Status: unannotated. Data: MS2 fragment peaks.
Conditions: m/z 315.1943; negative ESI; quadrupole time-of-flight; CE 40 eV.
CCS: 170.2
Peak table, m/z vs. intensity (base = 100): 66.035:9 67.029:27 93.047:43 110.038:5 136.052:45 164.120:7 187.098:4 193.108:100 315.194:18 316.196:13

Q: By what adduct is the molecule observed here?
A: [M-H]-
Q: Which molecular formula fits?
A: C16H24N6O
Q: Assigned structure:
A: CC(C)n1ccnc1CN1CCCN(C(=O)c2cc[nH]n2)CC1
Q: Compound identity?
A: 1-{[1-(propan-2-yl)-1H-imidazol-2-yl]methyl}-4-(1H-pyrazole-3-carbonyl)-1,4-diazepane
